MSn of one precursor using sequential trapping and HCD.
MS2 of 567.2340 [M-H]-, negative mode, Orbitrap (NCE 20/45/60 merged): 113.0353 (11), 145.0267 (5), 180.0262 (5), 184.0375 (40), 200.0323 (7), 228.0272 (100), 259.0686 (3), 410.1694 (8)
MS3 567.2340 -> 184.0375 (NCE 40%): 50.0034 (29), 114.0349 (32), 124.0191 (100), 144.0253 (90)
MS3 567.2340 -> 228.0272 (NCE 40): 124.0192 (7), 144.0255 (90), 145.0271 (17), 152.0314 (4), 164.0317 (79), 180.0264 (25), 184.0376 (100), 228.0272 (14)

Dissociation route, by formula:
C29H30F3N6O3- -(C20H25N5O3)-> C9H5F3N-
1. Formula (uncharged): C29H31F3N6O3
2. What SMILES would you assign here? O=C(NCC(=O)N1CCC(NC2CCC(O)(c3ccc(-c4ncccn4)cn3)CC2)C1)c1cccc(C(F)(F)F)c1
